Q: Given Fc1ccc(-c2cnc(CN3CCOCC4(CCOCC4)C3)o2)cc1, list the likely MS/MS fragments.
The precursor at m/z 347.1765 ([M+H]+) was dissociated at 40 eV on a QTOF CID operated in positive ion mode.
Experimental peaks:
184.134 100 C10H18NO2+
176.051 48 C10H7FNO+
156.102 4 C8H14NO2+
121.046 86
109.066 2
101.040 4
88.077 5 C4H10NO+
83.051 5 C5H7O+
72.082 7 C4H10N+
CCS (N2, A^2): 185.5
